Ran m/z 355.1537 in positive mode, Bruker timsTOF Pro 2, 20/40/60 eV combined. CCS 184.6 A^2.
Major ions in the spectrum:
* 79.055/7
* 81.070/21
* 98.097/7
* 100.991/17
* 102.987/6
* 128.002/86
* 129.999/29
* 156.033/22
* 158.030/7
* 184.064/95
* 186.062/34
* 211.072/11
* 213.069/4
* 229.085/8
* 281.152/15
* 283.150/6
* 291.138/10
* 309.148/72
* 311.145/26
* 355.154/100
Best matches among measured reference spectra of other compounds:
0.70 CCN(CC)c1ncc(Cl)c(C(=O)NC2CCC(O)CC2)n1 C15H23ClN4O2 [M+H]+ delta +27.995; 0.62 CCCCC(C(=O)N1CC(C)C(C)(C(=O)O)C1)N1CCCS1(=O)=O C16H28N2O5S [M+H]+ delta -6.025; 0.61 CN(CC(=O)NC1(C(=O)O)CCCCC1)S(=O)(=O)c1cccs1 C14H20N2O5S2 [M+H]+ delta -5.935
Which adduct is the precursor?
[M+H]+
Which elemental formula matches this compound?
C16H23ClN4O3
What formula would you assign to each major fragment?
309.148 C15H22ClN4O+; 184.064 C8H11ClN3+; 156.033 C6H7ClN3+; 128.002 C4H3ClN3+; 81.070 C6H9+
Note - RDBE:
7
Identify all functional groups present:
carboxylic acid, amide, pyrimidine, aryl chloride
Proposed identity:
1-[5-chloro-2-(diethylamino)pyrimidine-4-amido]cyclohexane-1-carboxylic acid
Which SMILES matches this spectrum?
CCN(CC)c1ncc(Cl)c(C(=O)NC2(C(=O)O)CCCCC2)n1
